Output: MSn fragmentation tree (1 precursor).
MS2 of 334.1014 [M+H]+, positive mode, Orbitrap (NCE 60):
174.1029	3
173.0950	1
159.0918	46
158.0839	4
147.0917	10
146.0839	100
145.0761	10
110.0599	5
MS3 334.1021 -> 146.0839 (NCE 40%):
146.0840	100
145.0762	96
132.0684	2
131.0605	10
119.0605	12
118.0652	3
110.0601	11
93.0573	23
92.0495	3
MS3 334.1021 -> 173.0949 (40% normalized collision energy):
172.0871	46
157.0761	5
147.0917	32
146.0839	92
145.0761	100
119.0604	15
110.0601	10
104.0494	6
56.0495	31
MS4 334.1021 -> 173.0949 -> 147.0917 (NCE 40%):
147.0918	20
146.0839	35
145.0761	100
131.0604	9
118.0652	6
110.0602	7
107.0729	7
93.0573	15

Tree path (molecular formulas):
C16H17FN3O2S+ -(C7H7FNO2S)-> C9H10N2+
C16H17FN3O2S+ -(C6H6FO2S)-> C10H11N3+ -(CN)-> C9H11N2+
Question: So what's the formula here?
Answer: C16H16FN3O2S
Question: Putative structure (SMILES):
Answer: Cc1ccn2cc(CCNS(=O)(=O)c3ccc(F)cc3)nc2c1
